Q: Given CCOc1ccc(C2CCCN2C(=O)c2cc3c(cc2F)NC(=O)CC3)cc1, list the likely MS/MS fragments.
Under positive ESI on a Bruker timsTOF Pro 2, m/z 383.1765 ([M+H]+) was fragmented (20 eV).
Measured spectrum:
MZ | 125.097 | 175.113 | 192.046 | 261.104 | 305.159 | 383.177
INTENSITY | 2 | 3 | 100 | 19 | 9 | 8
